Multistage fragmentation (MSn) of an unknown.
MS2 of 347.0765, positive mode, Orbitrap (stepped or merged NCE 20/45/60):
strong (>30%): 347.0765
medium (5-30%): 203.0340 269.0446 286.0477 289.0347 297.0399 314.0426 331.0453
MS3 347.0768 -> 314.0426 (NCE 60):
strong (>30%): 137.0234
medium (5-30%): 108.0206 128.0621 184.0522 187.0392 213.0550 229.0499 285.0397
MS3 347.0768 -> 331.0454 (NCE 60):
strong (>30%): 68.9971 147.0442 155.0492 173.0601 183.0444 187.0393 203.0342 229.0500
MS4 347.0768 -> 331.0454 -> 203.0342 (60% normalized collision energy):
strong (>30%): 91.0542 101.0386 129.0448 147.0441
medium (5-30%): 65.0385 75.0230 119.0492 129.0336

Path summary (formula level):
C17H15O8+ -(CH5O)-> C16H10O7+
C17H15O8+ -(CH4)-> C16H11O8+ -(C5H4O4)-> C11H7O4+
- PRECURSOR_TYPE: [M+H]+
- Composition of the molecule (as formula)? C17H14O8
- Identify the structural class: Flavonoids / O-methylated flavonoids
- Biosynthesis-based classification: Shikimates and Phenylpropanoids > Flavonoids
- SMILES: COc1c(O)cc2oc(-c3ccc(O)c(O)c3)c(OC)c(=O)c2c1O
- Substance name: Axillarin
- Typical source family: Asteraceae
